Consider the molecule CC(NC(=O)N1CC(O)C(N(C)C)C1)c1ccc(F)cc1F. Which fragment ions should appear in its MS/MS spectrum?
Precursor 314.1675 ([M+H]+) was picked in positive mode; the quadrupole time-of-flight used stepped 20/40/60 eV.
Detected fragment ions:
68.050 7 C4H6N+
70.066 3 C4H8N+
75.023 5 C6H3+
86.061 5 C4H8NO+
87.092 14 C4H11N2+
101.039 32 C8H5+
113.071 13 C5H9N2O+
113.108 3 C6H13N2+
121.045 28 C8H6F+
129.045 4
131.118 37 C6H15N2O+
141.051 85 C8H7F2+
157.098 92 C7H13N2O2+
174.124 100 C7H16N3O2+
314.168 38 C15H22F2N3O2+
Collision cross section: 170.4
